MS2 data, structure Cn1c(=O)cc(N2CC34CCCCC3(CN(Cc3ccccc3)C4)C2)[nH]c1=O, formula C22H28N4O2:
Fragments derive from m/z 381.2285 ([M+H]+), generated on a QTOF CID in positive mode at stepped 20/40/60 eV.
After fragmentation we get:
S, above 30% of base peak	91.055 [C7H7+] / 381.229 [C22H29N4O2+]
M, 5-30%	122.097 [C8H12N+] / 134.097 [C9H12N+] / 212.144 [C15H18N+] / 255.186 [C17H23N2+]
W, below 5%	65.039 / 136.113 [C9H14N+] / 165.139 [C10H17N2+] / 307.181
Ion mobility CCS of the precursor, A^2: 199.3
